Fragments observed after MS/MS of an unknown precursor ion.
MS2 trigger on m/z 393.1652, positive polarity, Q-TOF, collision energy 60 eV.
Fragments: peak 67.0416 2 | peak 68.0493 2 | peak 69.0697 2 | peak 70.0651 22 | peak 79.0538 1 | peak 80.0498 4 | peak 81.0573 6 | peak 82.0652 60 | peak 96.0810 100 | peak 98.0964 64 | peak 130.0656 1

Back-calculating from [M+H]+, 393.1652 - 1.0073 yields a neutral mass of 392.1579 Da.
Formula: C20H25FN2O3S, +2.4 ppm, RDBE 9 (one of 130 candidates at 10 ppm).
Identify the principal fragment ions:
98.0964 C6H12N+, loss of C14H14FNO3S
96.0810 C6H10N+, loss of C14H16FNO3S
82.0652 C5H8N+, loss of C15H18FNO3S
81.0573 C5H7N+, loss of C15H19FNO3S
70.0651 C4H8N+, loss of C16H18FNO3S
Structural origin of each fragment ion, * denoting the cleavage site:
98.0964 *C1CCN(C)CC1
96.0810 *C1CCN(C)CC1
82.0652 *C1CCN(*)CC1
81.0573 *C1CCN(*)CC1
These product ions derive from COc1ccc(S(=O)(=O)N(c2ccccc2)C2CCN(C)CC2)c(C)c1F, molecular formula C20H25FN2O3S.
